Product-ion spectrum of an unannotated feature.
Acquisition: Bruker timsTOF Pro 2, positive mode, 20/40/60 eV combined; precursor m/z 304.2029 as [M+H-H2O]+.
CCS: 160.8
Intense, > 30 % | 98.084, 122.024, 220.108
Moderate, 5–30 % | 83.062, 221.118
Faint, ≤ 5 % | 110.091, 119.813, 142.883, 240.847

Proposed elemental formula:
C17H27N3O3
Which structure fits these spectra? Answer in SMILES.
CCn1ccnc1C1OCCC1C(=O)N(CC(C)(C)O)C1CC1
Library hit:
(2R,3R)-N-cyclopropyl-2-(1-ethyl-1H-imidazol-2-yl)-N-(2-hydroxy-2-methylpropyl)oxolane-3-carboxamide
